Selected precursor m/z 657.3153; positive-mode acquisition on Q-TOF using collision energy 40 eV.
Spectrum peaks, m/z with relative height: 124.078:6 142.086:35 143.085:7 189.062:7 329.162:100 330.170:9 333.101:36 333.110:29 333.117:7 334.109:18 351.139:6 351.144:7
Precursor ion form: [2M+H]+. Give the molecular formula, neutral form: C17H20N4O3. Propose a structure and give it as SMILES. CCn1c(=O)[nH]c2ccc(C(=O)N3CC(N4CCCC4=O)C3)cc21.
